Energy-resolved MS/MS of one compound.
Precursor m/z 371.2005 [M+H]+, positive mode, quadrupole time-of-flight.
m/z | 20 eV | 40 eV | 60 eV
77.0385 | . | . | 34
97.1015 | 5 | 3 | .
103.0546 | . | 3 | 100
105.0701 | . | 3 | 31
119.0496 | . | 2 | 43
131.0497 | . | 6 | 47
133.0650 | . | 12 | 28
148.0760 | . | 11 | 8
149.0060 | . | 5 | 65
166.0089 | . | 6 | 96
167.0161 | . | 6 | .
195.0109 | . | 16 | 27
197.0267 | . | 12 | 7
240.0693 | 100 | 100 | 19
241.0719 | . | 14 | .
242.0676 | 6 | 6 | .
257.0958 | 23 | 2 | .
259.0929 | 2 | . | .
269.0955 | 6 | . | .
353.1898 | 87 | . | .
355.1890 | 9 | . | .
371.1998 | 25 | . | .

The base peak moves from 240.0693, C11H14NO3S+, at the lowest energy to 103.0546, C8H7+, at the highest.
Which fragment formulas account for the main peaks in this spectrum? 353.1898 C18H29N2O3S+; 257.0958 C11H17N2O3S+; 240.0693 C11H14NO3S+; 197.0267 C9H9O3S+; 195.0109 C9H7O3S+; 166.0089 C8H6O2S+; 149.0060 C8H5OS+; 148.0760 C9H10NO+. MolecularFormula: C18H30N2O4S. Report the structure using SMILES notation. Cc1c(C)cc(C(=O)NCC(C)(CC)C(C)O)cc1S(=O)(=O)N(C)C.
